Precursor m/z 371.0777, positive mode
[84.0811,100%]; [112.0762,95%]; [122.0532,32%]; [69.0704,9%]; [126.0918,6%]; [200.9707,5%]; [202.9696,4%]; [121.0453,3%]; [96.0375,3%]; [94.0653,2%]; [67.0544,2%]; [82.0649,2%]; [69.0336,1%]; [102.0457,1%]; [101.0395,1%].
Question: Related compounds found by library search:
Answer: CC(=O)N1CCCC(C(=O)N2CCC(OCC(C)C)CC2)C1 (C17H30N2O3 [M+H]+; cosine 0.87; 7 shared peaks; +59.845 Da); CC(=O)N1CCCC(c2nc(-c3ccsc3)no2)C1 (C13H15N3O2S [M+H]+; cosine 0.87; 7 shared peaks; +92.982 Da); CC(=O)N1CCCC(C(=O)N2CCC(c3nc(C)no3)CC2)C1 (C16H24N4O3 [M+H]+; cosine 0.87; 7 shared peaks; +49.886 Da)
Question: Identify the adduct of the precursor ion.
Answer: [M+H]+
Question: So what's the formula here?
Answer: C16H20BrFN2O2
Question: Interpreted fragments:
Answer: 200.9707 C8H7BrF+, 126.0918 C7H12NO+, 122.0532 C8H7F+, 112.0762 C6H10NO+, 84.0811 C5H10N+, 69.0704 C5H9+
Question: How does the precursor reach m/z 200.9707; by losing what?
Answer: C8H14N2O2
Question: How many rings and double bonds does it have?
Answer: 7
Question: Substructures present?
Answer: amide; benzene ring; piperidine; aryl fluoride; aryl bromide
Question: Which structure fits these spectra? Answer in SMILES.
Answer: N1(C(C)=O)CCCC(C(=O)NCCc2ccc(F)c(Br)c2)C1
Question: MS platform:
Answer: Bruker timsTOF Pro 2
Question: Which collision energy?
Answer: 60 eV
Question: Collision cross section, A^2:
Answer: 166.0
